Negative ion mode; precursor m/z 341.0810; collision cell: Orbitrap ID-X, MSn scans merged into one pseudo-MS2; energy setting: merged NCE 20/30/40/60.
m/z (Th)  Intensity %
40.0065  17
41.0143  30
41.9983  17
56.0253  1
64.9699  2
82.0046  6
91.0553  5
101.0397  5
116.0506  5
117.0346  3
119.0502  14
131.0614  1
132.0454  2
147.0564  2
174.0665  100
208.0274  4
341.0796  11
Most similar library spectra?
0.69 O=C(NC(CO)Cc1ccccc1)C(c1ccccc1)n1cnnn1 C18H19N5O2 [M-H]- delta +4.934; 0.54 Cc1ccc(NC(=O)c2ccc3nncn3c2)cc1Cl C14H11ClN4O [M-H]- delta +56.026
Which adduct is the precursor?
[M-H]-
Formula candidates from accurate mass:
C17H15ClN4O2 (-0.2 ppm), C12H15ClF4N4O (+3.6 ppm), C14H21ClF2O3S (+4.3 ppm); 49 CHNOPSFCl formulas within 5 ppm
Elemental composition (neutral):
C17H15ClN4O2
Marker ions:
41.9983 = cyanate
Enter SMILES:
O=C(NCc1ccc(Cl)cc1)Nc1nnc(Cc2ccccc2)o1
